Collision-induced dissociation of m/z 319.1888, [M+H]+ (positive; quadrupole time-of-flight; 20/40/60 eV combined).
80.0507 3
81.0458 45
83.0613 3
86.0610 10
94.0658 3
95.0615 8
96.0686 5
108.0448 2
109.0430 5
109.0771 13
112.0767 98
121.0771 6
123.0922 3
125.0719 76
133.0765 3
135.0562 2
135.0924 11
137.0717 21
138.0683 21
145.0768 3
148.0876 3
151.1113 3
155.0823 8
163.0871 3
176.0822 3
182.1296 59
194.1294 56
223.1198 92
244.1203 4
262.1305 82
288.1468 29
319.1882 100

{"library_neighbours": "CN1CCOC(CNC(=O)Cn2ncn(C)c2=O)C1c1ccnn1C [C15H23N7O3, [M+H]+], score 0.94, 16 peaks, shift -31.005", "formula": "C15H22N6O2", "fragments": "262.1305 C12H16N5O2+; 223.1198 C10H15N4O2+; 182.1296 C9H16N3O+; 125.0719 C6H9N2O+; 112.0767 C6H10NO+", "smiles": "CN1CCOC(CNC(=O)Cn2cccn2)C1c1ccnn1C", "name": "N-{[(2S,3S)-4-methyl-3-(1-methyl-1H-pyrazol-5-yl)morpholin-2-yl]methyl}-2-(1H-pyrazol-1-yl)acetamide"}
